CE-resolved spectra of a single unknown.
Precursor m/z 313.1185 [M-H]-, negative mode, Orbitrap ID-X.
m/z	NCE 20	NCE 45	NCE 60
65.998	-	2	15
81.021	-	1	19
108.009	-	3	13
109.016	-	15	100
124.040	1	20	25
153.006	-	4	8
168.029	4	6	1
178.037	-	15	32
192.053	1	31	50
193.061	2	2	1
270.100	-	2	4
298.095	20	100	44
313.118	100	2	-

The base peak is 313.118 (C17H17N2O4-) when the collision energy is low and 109.016 (C5H3NO2-) when it is high.
fragments: 298.095 C16H14N2O4-; 192.053 C9H8N2O3-; 178.037 C8H6N2O3-; 124.040 C6H6NO2-; 109.016 C5H3NO2-; 108.009 C5H2NO2-; 81.021 C4H3NO-; 65.998 C3NO-
formula: C17H18N2O4
smiles: COc1c[nH]c(C(=O)N2CCOC(c3ccccc3)C2)cc1=O
